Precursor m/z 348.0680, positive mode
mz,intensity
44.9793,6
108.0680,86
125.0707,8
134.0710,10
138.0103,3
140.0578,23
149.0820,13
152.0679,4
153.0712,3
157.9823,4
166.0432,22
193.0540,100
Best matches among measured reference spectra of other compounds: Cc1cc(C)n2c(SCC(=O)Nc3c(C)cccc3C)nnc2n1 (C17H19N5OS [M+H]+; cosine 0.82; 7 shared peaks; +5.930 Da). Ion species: [M+H]+. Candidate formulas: C15H14ClN5OS (-0.1 ppm), C8H13F4N7S2 (-0.8 ppm), C10H11F2N7O3S (-1.4 ppm), C10H17ClF2N3O4P (-1.7 ppm), C12H12ClF2N5O3 (+3.0 ppm); 49 CHNOPSFCl formulas within 5 ppm. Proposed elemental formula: C15H14ClN5OS. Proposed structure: Cc1cc(C)n2nc(SCC(=O)Nc3ccc(Cl)cc3)nc2n1. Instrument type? Orbitrap ID-X. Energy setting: NCE 60.
